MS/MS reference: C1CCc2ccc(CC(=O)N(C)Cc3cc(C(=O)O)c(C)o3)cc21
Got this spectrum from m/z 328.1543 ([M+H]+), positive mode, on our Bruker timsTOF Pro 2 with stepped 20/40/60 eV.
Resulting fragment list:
High: 121.029 [C7H5O2+] 139.039 [C7H7O3+]
Mid: 79.018 [C5H3O+] 93.034 [C6H5O+] 131.086 [C10H11+] 190.123 [C12H16NO+] 328.155 [C19H22NO4+]
CCS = 185.2
